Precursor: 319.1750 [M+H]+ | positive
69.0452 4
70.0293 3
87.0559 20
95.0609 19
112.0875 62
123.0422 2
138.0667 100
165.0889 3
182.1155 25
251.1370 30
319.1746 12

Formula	C14H21F3N4O
Fragments	251.1370 C11H18F3N2O+; 182.1155 C8H15F3N+; 138.0667 C6H8N3O+; 112.0875 C5H10N3+; 87.0559 C3H7N2O+
Smiles	O=C(NCCn1cccn1)NC1CCCCC1CC(F)(F)F
Name	3-[2-(1H-pyrazol-1-yl)ethyl]-1-[(1S,2S)-2-(2,2,2-trifluoroethyl)cyclohexyl]urea
Instrument	Bruker timsTOF Pro 2
Collision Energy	stepped 20/40/60 eV
